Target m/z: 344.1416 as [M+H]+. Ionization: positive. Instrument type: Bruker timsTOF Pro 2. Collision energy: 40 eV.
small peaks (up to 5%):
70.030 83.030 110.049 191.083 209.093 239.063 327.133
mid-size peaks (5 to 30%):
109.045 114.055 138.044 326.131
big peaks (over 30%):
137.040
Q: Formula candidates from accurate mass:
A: C13H22ClN7S (-0.8 ppm), C18H18FN3O3 (+3.2 ppm), C15H23Cl2N5 (+3.7 ppm), C12H19FN7O2P (+6.2 ppm), C13H27ClFN3S2 (+7.1 ppm); 59 CHNOPSFCl formulas within 10 ppm
Q: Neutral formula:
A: C18H18FN3O3
Q: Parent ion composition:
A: C18H19FN3O3+
Q: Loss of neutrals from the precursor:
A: H2O (water) to 326.131
Q: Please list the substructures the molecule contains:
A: amide, benzene ring, pyridine, morpholine, aryl fluoride
Q: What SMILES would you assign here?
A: Cc1ccc(C(=O)Nc2ccc(C(=O)N3CCOCC3)cn2)cc1F
